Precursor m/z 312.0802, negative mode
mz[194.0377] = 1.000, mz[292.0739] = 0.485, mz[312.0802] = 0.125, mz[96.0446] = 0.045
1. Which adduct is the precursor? [M-H]-
2. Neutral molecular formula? C15H17ClFNO3
3. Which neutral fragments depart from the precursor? FH (hydrogen fluoride) to 292.0739
4. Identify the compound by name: (1s,3s)-3-[2-(4-chloro-2-fluorophenyl)-2-methylpropanamido]cyclobutane-1-carboxylic acid
5. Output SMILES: C1C(NC(=O)C(C)(C)c2ccc(Cl)cc2F)CC1C(=O)O
6. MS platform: Bruker timsTOF Pro 2
7. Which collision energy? 20 eV
8. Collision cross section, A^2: 191.5
